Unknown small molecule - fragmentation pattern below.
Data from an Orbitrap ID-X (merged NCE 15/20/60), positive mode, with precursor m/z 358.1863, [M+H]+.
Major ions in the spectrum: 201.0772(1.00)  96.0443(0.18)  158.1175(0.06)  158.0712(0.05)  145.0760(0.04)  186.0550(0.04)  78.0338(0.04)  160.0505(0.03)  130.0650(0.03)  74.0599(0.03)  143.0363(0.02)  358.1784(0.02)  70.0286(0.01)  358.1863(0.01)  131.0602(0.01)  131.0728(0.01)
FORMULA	C18H23N5O3
GROUPS	urea, pyridine, morpholine, pyrazole
SMILES	Cc1cc(NC(=O)N2CCOC3(CCCOC3)C2)n(-c2ccccn2)n1
